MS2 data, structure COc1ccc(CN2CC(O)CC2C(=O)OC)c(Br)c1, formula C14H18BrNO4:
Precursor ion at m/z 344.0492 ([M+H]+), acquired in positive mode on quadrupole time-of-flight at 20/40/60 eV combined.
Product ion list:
ProductMz, INTENSITY
91.055, 8
105.034, 2
120.058, 6
198.976, 100
344.050, 3
